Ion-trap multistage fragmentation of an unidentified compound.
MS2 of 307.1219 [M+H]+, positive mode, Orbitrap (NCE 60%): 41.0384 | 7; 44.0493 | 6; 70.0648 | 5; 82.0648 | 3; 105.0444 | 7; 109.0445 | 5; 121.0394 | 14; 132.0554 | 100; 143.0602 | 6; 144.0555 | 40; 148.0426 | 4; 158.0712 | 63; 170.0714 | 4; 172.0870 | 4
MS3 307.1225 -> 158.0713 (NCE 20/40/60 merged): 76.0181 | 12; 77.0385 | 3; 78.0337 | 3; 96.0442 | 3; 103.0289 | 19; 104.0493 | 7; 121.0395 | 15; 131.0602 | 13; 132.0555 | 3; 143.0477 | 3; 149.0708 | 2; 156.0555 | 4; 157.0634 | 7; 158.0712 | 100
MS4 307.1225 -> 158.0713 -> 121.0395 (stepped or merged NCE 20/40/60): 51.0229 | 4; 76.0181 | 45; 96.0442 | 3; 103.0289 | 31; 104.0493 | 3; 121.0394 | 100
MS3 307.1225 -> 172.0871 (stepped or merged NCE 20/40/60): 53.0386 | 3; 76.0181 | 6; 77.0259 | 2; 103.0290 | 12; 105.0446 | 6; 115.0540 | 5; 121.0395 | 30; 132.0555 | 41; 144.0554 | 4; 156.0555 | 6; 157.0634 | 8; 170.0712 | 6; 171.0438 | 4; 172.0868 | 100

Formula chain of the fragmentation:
C14H19N4O2S+ -(C5H11NO2S)-> C9H8N3+
C14H19N4O2S+ -(C4H9NO2S)-> C10H10N3+
Q: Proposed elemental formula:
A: C14H18N4O2S
Q: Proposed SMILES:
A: CN(CC1CN(c2cccc(C#N)n2)C1)S(=O)(=O)C1CC1
